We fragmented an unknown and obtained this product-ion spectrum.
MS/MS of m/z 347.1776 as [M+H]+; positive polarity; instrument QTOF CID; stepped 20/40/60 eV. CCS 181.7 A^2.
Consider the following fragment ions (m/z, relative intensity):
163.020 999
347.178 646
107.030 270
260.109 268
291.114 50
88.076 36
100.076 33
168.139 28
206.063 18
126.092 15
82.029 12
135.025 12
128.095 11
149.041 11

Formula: C19H23FN2O3
Smiles: CCC1CN(C(=O)c2cc3cccc(F)c3o2)CC1N1CCOCC1
